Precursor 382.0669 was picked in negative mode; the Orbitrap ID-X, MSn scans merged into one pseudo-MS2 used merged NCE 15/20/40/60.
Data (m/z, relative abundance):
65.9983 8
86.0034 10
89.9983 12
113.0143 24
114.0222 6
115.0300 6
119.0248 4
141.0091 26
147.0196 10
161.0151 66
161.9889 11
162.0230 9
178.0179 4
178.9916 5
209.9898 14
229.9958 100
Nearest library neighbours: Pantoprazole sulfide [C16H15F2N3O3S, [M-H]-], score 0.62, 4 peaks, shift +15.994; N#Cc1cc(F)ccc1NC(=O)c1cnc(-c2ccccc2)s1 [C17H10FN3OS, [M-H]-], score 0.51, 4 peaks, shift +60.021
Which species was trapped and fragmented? [M-H]-
exact_mass_neutral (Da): 383.0751
Formula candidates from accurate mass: C19H14FN3O3S (+0.5 ppm), C16H15F2N3O4S (-2.5 ppm), C13H15FN7O2PS (+3.2 ppm), C11H18F5N3O2S2 (-4.9 ppm); 84 CHNOPSFCl formulas within 5 ppm
What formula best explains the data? C16H15F2N3O4S
What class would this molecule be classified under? Sulfinylbenzimidazoles
Title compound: pantoprazole
Structure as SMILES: FC(F)Oc1ccc2nc([S+]([O-])Cc3nccc(OC)c3OC)[nH]c2c1
